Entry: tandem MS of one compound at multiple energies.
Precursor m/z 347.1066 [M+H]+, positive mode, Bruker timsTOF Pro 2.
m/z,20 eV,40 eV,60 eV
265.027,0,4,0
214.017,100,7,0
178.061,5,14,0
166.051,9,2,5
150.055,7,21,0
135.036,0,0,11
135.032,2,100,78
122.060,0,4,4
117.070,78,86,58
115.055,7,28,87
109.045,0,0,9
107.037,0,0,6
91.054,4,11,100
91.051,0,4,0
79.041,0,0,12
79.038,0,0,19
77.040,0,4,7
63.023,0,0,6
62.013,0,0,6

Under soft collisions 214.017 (C8H8NO4S+) leads; under hard collisions 91.054 (C7H7+) leads.
1. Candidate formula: C17H18N2O4S
2. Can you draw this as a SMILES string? N(C(=O)OC)c1ccc(S(=O)(=O)NCC2Cc3ccccc32)cc1
